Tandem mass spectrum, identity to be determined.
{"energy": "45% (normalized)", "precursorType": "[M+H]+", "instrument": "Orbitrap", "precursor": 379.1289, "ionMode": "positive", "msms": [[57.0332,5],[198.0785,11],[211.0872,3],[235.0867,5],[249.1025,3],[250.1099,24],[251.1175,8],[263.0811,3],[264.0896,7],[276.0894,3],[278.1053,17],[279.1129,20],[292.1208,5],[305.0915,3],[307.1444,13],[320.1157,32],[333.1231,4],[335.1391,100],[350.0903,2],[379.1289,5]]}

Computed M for [M+H]+: 379.1289 - 1.0073 = 378.1216
Exam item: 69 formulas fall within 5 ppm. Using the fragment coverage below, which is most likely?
C21H18N2O5 +0.1 ppm, 99%
C19H20F2N2O2S +0.7 ppm, 98%
C11H24F2N4O4S2 +2.4 ppm, 98%
Of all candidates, C21H18N2O5 explains the product ions best (+0.1 ppm, RDBE 14).
Interpreting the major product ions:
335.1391 C20H19N2O3+, loss of carbon dioxide (CO2)
320.1157 C19H16N2O3+, loss of C2H3O2
307.1444 C19H19N2O2+, loss of C2O3
279.1129 C17H15N2O2+, loss of C4H4O3
278.1053 C17H14N2O2+, loss of C4H5O3
251.1175 C16H15N2O+, loss of C5H4O4
250.1099 C16H14N2O+, loss of C5H5O4
Spectrum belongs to 9-Methoxycamptothecin (C21H18N2O5); structure given as CCC1(O)C(=O)OCc2c1cc1n(c2=O)Cc2cc3c(OC)cccc3nc2-1.
How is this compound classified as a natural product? Alkaloids > Tryptophan alkaloids
Which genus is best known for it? Nothapodytes
